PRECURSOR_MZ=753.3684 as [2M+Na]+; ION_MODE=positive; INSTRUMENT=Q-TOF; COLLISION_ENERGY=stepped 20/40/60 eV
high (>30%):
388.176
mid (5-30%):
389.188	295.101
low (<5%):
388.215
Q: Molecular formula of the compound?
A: C17H27N5O2S
Q: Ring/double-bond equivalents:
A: 7
Q: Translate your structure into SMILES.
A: NC(=O)CC1CCCN(C(=O)NCCc2csc(N3CCCC3)n2)C1
Q: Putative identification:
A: 3-(carbamoylmethyl)-N-{2-[2-(pyrrolidin-1-yl)-1,3-thiazol-4-yl]ethyl}piperidine-1-carboxamide
